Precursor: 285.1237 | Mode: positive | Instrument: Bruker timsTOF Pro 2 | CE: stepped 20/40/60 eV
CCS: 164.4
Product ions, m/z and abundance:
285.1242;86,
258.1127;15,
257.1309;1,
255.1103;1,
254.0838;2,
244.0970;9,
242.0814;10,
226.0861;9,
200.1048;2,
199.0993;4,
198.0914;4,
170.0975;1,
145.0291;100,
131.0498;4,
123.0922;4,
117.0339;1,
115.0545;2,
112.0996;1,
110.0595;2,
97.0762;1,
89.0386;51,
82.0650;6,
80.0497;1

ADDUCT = [M+H-CH3OH]+
FORMULA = C17H20N2O4
SMILES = C1CCC(COC)(C(=O)NC)N1C(=O)c1cc2ccccc2o1
